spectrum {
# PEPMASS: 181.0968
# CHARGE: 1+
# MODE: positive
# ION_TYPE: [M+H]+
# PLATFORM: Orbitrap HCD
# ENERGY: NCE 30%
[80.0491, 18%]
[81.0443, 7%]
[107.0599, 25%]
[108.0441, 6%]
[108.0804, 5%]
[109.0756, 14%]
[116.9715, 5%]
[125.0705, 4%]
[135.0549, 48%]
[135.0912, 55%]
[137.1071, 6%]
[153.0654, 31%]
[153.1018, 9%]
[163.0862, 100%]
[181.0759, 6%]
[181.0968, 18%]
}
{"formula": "C9H12N2O2", "fragments": "163.0862 C9H11N2O+, 153.0654 C7H9N2O2+, 135.0912 C8H11N2+, 135.0549 C7H7N2O+, 107.0599 C6H7N2+", "rdbe": "5", "smiles": "c1(C(=O)O)cn(CC)nc1C1CC1"}
